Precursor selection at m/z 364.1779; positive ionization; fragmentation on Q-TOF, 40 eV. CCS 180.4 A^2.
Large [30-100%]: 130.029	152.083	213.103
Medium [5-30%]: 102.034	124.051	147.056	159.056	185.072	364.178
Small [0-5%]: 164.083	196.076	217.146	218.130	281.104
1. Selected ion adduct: [M+H]+
2. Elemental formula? C20H21N5O2
3. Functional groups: amide, aniline nitrogen, nitrile, benzene ring, piperidine
4. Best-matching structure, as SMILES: C1C(n2ncc(N3CCC3)cc2=O)CCCN1C(=O)c1ccccc1C#N
